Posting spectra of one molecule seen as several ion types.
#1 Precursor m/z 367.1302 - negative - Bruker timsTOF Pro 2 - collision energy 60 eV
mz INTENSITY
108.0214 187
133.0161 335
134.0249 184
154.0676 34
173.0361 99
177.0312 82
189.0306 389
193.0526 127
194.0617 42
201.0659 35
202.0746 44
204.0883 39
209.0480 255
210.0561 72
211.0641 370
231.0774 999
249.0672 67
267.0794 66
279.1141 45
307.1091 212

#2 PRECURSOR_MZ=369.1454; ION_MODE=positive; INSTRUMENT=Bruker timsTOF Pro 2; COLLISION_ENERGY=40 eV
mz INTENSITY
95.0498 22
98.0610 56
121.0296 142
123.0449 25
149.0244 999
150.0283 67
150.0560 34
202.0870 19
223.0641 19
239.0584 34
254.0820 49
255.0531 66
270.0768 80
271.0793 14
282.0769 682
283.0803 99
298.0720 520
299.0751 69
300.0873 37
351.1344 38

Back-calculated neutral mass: 368.1375 from 367.1302 as [M-H]-; 368.1381 from 369.1454 as [M+H]+.
formula: C20H20N2O5
fragments: from the [M-H]- precursor, 307.1091 C18H15N2O3-; 231.0774 C12H11N2O3-; 211.0641 C13H9NO2-; 189.0306 C9H5N2O3-; 134.0249 C7H4NO2-
smiles: c1(C(=O)N2CCCC2)ccc(OC)c(NC(=O)c2ccc(C(=O)O)cc2)c1
